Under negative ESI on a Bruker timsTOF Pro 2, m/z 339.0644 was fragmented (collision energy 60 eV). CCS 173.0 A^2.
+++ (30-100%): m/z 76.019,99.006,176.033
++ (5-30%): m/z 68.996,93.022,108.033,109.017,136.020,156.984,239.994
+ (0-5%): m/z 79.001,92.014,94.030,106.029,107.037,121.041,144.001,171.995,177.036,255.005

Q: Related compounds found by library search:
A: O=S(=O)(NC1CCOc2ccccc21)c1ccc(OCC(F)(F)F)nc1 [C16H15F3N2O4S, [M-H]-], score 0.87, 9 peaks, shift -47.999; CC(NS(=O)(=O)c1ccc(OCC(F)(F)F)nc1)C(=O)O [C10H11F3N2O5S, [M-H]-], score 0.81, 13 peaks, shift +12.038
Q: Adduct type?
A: [M-H]-
Q: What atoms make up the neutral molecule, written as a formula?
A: C12H15F3N2O4S
Q: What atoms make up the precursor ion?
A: C12H14F3N2O4S-
Q: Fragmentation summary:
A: 176.033 C7H5F3NO-; 99.006 C2H2F3O-; 93.022 C5H3NO-; 76.019 C5H2N-; 68.996 CF3-
Q: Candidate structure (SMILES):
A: O=S(=O)(NC1(CO)CCC1)c1ccc(OCC(F)(F)F)nc1
